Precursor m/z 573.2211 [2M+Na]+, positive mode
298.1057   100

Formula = C15H17NO4
Fragments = 298.1057 C15H17NNaO4+
Instrument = Bruker timsTOF Pro 2
Collision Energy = 40 eV
Ccs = 228.5
